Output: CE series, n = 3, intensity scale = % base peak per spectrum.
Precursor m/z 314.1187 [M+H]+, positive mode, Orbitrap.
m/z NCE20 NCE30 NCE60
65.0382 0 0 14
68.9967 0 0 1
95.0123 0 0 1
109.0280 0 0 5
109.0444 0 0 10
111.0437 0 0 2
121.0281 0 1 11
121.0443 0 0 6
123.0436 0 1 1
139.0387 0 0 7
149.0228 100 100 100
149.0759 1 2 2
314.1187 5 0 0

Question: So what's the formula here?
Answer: C18H16FNO3
Question: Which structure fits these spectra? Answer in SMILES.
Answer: O=C(NCC1(c2ccc(F)cc2)CC1)c1ccc2c(c1)OCO2
